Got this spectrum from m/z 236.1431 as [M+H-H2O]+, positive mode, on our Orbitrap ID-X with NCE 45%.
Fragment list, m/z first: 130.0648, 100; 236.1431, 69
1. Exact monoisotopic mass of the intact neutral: 253.1467
2. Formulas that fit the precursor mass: C17H19NO (-1.1 ppm), C9H23N3O3S (+1.5 ppm), C9H21ClFN5 (-2.2 ppm), C12H19F4N (+4.1 ppm); 5 CHNOPSFCl formulas within 5 ppm
3. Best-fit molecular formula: C17H19NO
4. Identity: (2s,3r)-1-(diphenylmethyl)-2-methylazetidin-3-ol
5. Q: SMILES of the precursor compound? CC1C(O)CN1C(c1ccccc1)c1ccccc1
